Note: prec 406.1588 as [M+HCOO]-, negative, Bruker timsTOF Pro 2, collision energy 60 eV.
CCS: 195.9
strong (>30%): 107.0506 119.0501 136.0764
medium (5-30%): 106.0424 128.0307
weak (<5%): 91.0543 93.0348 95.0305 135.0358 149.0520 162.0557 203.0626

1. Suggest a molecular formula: C19H21F2N3O2
2. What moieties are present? phenol; aniline nitrogen; urea; benzene ring; pyrrolidine; aryl fluoride
3. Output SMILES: C1C(NC(=O)NCCc2cccc(O)c2)CCN1c1c(F)cccc1F
